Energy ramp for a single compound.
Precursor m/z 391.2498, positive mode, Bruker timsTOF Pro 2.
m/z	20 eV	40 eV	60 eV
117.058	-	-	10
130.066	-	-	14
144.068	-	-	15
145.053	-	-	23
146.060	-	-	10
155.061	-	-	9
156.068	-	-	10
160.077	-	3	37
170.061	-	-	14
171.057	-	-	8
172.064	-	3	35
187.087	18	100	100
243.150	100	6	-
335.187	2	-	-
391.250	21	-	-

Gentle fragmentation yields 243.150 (C15H19N2O+) as the main ion, while stronger fragmentation makes 187.087 (C11H11N2O+) the main ion.
Q: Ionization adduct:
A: [M+H]+
Q: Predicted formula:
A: C24H30N4O
Q: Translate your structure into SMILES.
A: COc1cccc(-c2nn(C(C)(C)C)cc2CN2CCCC2c2ccncc2)c1
Q: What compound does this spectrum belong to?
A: 4-(1-{[1-tert-butyl-3-(3-methoxyphenyl)-1H-pyrazol-4-yl]methyl}pyrrolidin-2-yl)pyridine
